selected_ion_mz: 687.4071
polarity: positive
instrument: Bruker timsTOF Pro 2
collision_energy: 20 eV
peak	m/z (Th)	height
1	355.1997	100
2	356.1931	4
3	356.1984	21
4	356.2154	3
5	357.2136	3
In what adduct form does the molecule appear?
[2M+Na]+
Determine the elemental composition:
C19H28N2O3
